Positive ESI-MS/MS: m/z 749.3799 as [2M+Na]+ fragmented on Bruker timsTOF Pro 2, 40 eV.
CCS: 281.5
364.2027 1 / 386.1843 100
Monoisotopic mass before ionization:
363.1947
What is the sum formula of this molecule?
C22H25N3O2
Formula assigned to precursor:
C44H50N6NaO4+
